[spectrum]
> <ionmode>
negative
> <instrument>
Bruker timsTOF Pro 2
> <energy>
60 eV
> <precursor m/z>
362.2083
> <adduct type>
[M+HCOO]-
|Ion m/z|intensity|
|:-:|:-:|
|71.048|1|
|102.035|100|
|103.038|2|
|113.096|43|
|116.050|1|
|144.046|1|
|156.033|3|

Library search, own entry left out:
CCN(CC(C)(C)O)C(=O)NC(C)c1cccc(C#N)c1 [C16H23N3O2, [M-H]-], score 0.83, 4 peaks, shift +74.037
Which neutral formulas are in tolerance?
C18H27N3O2 (-0.7 ppm), C17H32ClNO2 (-6.5 ppm), C14H23N9 (+7.7 ppm); 11 CHNOPSFCl formulas within 10 ppm
Predicted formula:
C18H27N3O2
Loss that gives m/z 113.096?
C12H15N3O3
Elucidated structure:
CC(NC(=O)NCC(C)(C)C(O)C(C)C)c1cccc(C#N)c1
